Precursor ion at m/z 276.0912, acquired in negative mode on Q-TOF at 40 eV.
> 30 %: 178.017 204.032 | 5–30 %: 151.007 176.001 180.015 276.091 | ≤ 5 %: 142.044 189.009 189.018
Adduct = [M-H]-
Candidate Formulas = C14H16ClN3O (+1.0 ppm), C12H20FNOS2 (+5.2 ppm), C9H16FN5O2S (-8.7 ppm), C9H18F3NO3S (+9.1 ppm), C15H19NS2 (+9.3 ppm); 26 CHNOPSFCl formulas within 10 ppm
Formula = C14H16ClN3O
Fragments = 204.032 C10H7ClN3-; 178.017 C8H5ClN3-; 176.001 C8H3ClN3-
Groups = alcohol; benzene ring; pyrimidine; aryl chloride
Smiles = OC1CCC(Nc2ncnc3cc(Cl)ccc23)CC1
